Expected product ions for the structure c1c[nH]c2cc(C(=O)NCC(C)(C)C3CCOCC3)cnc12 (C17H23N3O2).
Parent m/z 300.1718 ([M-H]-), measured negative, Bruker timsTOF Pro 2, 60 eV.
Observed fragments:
116.0376:80[C7H4N2-] 117.0451:29[C7H5N2-] 142.0405:5[C8H4N3-] 145.0398:4[C8H5N2O-] 171.0434:3 172.0516:100[C9H6N3O-] 214.0990:4[C12H12N3O-]
